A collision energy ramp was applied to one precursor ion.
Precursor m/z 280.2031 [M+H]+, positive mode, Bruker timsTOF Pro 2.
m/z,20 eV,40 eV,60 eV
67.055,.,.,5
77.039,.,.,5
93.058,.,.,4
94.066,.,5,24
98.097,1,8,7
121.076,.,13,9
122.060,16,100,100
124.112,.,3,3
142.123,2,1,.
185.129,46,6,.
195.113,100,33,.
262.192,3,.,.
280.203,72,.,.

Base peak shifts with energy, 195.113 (C10H15N2O2+) first, then 122.060 (C7H8NO+) at the top of the ramp.
Give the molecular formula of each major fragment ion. 195.113 C10H15N2O2+; 185.129 C9H17N2O2+; 122.060 C7H8NO+; 121.076 C7H9N2+; 94.066 C6H8N+
Based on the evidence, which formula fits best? C15H25N3O2
Proposed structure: Cc1ccc(C(=O)NC(CO)CN2CCCCC2)n1C
